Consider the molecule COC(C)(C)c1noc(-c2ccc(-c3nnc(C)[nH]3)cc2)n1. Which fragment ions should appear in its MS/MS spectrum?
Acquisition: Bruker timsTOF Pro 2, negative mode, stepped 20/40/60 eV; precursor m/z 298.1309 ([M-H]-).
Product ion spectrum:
{"peaks": [[130.0666, 10], [140.0383, 7], [157.0646, 4], [158.0725, 5], [170.0365, 21], [171.0567, 10], [183.0443, 13], [183.0678, 9], [198.0679, 9], [199.0635, 7], [226.0737, 27], [298.1313, 100]]}
